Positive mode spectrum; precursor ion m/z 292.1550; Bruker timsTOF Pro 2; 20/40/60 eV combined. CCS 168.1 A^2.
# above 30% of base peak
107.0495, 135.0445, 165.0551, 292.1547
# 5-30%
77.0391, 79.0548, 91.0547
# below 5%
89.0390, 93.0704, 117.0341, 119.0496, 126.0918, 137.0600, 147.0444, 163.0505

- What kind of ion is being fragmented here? [M+H]+
- Formula: C16H21NO4
- Fragment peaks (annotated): 165.0551 C9H9O3+; 135.0445 C8H7O2+; 107.0495 C7H7O+
- Contained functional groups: carboxylic acid, methoxy, tertiary amine, benzene ring, morpholine
- Putative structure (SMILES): COc1ccc(C(=O)O)cc1CN1CCOC2CCCC21
